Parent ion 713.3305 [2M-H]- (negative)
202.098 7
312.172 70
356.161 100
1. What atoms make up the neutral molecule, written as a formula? C19H23N3O4
2. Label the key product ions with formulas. 356.161 C19H22N3O4-, 312.172 C18H22N3O2-, 202.098 C11H12N3O-
3. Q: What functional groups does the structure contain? carboxylic acid; amide; benzene ring; imidazole
4. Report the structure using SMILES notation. O=C(O)C(C(=O)Nc1ccc2[nH]c(C3CCCO3)nc2c1)C1CCCC1
5. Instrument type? Bruker timsTOF Pro 2
6. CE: 20 eV
7. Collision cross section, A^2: 267.1
